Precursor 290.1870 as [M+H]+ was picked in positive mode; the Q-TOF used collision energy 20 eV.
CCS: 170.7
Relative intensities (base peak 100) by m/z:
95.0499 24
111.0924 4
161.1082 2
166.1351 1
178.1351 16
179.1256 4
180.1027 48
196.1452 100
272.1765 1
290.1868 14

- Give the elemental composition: C16H23N3O2
- Structure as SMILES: Cc1nn(C)c(C)c1C1OCCC1NC(=O)C=C1CCC1
